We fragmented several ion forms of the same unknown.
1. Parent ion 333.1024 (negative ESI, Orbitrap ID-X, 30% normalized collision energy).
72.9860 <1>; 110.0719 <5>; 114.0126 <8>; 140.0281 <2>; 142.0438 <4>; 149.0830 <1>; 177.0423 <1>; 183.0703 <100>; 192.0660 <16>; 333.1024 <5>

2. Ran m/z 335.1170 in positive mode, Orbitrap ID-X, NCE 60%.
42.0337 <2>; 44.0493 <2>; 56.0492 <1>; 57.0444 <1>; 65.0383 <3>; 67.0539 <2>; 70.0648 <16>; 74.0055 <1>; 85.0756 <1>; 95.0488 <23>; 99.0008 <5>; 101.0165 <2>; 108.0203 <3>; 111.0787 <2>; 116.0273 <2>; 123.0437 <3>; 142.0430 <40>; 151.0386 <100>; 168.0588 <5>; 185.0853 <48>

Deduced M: 334.1097 from 333.1024 as [M-H]-; 334.1097 from 335.1170 as [M+H]+.
Proposed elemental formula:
C15H18N4O3S
Identify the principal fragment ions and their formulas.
from the [M+H]+ precursor, 185.0853 C7H13N4S+, 151.0386 C8H7O3+, 142.0430 C5H8N3S+, 95.0488 C6H7O+, 70.0648 C4H8N+
Putative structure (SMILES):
COc1ccc(C(=O)N2CCN(c3nnc(C)s3)CC2)c(O)c1
Putative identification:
5-methoxy-2-[4-(5-methyl-1,3,4-thiadiazol-2-yl)piperazine-1-carbonyl]phenol
